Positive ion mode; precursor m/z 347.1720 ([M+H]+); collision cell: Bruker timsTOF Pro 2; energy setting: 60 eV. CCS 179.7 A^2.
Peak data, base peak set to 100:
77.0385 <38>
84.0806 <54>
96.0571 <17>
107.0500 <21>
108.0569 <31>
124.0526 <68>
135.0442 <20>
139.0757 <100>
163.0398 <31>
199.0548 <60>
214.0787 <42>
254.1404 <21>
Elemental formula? C17H22N4O4. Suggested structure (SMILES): COc1cc(OC)cc(C(C(=O)O)N2CCCC(n3ccnn3)C2)c1.
